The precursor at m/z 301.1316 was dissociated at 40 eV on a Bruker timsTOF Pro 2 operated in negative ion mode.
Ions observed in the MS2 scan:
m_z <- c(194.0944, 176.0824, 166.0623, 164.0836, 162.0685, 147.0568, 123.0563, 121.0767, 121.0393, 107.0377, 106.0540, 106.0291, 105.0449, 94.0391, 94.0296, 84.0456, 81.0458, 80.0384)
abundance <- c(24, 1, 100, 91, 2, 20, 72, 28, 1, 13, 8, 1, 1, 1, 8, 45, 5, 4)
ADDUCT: [M-H]-
FORMULA: C15H18N4O3
SMILES: Cn1ccnc1C1OCCC1C(=O)NCc1ncccc1O
